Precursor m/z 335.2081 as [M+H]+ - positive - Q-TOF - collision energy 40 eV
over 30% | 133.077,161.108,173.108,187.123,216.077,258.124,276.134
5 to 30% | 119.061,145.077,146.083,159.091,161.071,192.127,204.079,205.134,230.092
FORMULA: C17H26N4O3
GROUPS: amide, imide, alcohol, aniline nitrogen, urea, benzene ring, piperidine
SMILES: CCCNC(=O)NC(=O)CNc1ccccc1N1CCC(O)CC1
